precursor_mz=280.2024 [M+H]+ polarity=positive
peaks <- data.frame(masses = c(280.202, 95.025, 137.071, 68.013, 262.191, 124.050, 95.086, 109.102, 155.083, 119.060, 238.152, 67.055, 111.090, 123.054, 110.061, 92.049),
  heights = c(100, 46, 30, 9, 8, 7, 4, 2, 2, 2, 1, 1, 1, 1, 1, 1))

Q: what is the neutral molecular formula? C15H25N3O2. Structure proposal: CCCn1cc(C(=O)NCC2(O)CCCC2(C)C)cn1. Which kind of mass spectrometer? Bruker timsTOF Pro 2. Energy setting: stepped 20/40/60 eV. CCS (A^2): 178.9.
